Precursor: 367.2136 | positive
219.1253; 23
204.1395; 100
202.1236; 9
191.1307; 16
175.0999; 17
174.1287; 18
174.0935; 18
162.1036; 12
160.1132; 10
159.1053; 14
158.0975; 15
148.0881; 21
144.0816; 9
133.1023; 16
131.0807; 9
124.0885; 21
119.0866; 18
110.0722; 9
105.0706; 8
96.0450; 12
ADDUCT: [M+H]+
FORMULA: C21H26N4O2
SMILES: CCc1ccc(C2CN(Cc3cc(-c4cnn(C)c4C)no3)CCO2)cc1
INSTRUMENT: Bruker timsTOF Pro 2
COLLISION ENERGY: 40 eV
CCS: 203.8
